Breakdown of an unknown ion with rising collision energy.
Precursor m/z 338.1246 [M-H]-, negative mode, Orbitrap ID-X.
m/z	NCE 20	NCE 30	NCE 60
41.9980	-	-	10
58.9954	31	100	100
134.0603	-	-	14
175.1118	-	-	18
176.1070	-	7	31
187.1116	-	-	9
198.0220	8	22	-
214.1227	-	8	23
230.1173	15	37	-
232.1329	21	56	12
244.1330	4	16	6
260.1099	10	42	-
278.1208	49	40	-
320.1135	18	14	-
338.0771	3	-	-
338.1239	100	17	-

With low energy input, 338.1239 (C17H24NO2S2-) is the prominent product ion; with high energy input, 58.9954 (C2H3S-) is.
formula	C17H25NO2S2
smiles	CC(C)(C)c1ccc(C(=O)NCC2(O)CSCCSC2)cc1
